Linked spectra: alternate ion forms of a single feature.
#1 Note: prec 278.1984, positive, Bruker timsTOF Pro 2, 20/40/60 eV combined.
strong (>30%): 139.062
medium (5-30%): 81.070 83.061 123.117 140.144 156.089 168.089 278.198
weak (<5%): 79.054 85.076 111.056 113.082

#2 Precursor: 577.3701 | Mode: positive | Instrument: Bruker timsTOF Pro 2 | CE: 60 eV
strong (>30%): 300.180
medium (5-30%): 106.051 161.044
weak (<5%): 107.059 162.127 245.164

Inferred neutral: 277.1911 from 278.1984 as [M+H]+; 277.1904 from 577.3701 as [2M+Na]+
{"formula": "C14H23N5O", "fragments": "from the [2M+Na]+ precursor, 300.180 C14H23N5NaO+, 161.044 C5H6N4NaO+, 106.051 C4H7N2Na+", "smiles": "Cc1c(NC(=O)NC2CC2C2CCCCC2)nnn1C", "name": "3-(2-cyclohexylcyclopropyl)-1-(1,5-dimethyl-1H-1,2,3-triazol-4-yl)urea"}
